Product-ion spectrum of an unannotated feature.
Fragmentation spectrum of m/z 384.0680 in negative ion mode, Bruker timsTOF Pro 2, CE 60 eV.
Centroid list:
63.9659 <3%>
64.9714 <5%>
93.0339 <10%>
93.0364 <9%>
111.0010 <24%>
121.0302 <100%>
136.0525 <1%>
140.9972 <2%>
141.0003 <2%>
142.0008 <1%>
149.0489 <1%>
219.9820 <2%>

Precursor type [M-H]-; M(neutral) = 384.0680 + 1.0073 = 385.0753 Da.
formula_candidates=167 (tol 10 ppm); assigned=C17H20ClNO5S; error=+0.5 ppm; rdbe=8
What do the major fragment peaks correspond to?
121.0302 C7H5O2-, loss of C10H14ClNO3S
111.0010 C6H4Cl-, loss of C11H15NO5S
93.0339 C6H5O-, loss of C11H14ClNO4S
64.9714 HO2S-, loss of C17H18ClNO3
Fragmentation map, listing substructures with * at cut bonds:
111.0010 *c1ccc(Cl)cc1*
On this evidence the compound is 5-chloro-N-[2-(3,4-dimethoxyphenyl)ethyl]-2-methoxybenzene-1-sulfonamide (C17H20ClNO5S), SMILES COc1ccc(CCNS(=O)(=O)c2cc(Cl)ccc2OC)cc1OC.
